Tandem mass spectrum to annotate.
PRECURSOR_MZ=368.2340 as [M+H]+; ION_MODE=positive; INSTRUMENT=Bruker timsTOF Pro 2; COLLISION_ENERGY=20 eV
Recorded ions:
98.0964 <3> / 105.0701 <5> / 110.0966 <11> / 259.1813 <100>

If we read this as [M+H]+, the neutral should be 368.2340 - 1.0073 = 367.2267 Da.
Accurate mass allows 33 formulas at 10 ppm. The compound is C22H29N3O2 (+2.0 ppm, 10 rings plus double bonds).
The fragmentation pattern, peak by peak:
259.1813 C16H23N2O+, loss of C6H7NO
110.0966 C7H12N+, loss of C15H18N2O2
105.0701 C8H9+, loss of C14H21N3O2
98.0964 C6H12N+, loss of C16H18N2O2
Product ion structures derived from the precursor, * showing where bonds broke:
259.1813 *C1CCN(C(C)C(=O)NCc2ccccc2C)CC1
110.0966 *C1CCN(C(*)C)CC1
105.0701 *Cc1ccccc1C
The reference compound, c1cncc(C)c1OC1CCN(C(C)C(=O)NCc2ccccc2C)CC1, has the formula C22H29N3O2.
